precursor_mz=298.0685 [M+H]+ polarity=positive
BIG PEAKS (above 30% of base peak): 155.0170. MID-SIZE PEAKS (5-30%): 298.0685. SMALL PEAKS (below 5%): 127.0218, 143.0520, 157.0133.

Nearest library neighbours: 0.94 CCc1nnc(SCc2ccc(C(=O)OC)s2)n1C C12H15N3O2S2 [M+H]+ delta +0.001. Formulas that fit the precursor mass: C10H16ClNO7 (-1.0 ppm), C12H15N3O2S2 (+2.2 ppm), C8H16Cl2F3N3O (-3.5 ppm), C10H12N5O4P (-4.9 ppm); 52 CHNOPSFCl formulas within 10 ppm. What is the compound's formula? C12H15N3O2S2. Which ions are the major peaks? 155.0170 C7H7O2S+. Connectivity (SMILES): CCn1c(C)nnc1SCc1ccc(C(=O)OC)s1. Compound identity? methyl 5-{[(4-ethyl-5-methyl-4H-1,2,4-triazol-3-yl)sulfanyl]methyl}thiophene-2-carboxylate. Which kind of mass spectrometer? Bruker timsTOF Pro 2. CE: 20 eV. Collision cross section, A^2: 164.9.
